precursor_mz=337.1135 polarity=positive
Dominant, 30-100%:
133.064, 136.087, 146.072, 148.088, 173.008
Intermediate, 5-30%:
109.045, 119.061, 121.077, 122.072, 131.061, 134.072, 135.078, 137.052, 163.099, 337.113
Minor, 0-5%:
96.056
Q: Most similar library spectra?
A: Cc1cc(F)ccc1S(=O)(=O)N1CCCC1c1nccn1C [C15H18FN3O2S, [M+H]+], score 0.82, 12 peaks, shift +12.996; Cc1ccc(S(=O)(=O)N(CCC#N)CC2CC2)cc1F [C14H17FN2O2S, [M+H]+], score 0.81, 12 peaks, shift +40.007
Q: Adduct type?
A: [M+H]+
Q: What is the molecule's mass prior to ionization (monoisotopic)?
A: 336.1056
Q: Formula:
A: C15H17FN4O2S
Q: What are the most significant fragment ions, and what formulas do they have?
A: 173.008 C7H6FO2S+; 136.087 C7H10N3+; 134.072 C7H8N3+; 131.061 C8H7N2+; 121.077 C7H9N2+; 109.045 C7H6F+; 96.056 C4H6N3+
Q: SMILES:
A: S(=O)(=O)(c1c(C)cccc1F)N1CCCC1c1ccc(N)nn1
Q: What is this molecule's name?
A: 6-[1-(2-fluoro-6-methylbenzenesulfonyl)pyrrolidin-2-yl]pyridazin-3-amine
Q: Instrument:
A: Bruker timsTOF Pro 2
Q: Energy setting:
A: 40 eV
Q: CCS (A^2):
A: 172.6
